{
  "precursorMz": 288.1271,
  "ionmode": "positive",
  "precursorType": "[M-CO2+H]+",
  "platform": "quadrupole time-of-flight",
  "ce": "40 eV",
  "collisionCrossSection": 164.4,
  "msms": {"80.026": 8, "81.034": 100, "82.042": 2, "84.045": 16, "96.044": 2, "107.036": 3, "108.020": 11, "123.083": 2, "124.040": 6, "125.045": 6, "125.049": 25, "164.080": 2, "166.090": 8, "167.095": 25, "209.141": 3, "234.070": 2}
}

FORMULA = C15H17N5O2S
SMILES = N#Cc1ccc(S(=O)(=O)N2CCCC(Cn3cncn3)C2)cc1
